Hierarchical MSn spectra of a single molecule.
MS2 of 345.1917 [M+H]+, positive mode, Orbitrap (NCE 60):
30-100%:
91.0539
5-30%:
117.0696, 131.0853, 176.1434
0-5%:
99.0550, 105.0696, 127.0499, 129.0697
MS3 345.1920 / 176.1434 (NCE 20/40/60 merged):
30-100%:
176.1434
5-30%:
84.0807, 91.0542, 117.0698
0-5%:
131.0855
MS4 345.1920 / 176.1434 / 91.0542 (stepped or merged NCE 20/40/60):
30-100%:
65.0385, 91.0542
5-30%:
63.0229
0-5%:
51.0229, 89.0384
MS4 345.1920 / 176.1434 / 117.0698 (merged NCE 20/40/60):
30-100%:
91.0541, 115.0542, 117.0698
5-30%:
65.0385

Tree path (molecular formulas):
C18H25N4O3+, minus C6H7N3O3 gives C12H18N+, minus C5H11N gives C7H7+
C18H25N4O3+, minus C6H7N3O3 gives C12H18N+, minus C3H9N gives C9H9+
Question: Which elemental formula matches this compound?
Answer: C18H24N4O3
Question: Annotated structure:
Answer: O=C(NCCN1C(=O)CNC1=O)N1CCC(Cc2ccccc2)CC1
Question: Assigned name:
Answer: 4-benzyl-N-[2-(2,5-dioxoimidazolidin-1-yl)ethyl]piperidine-1-carboxamide
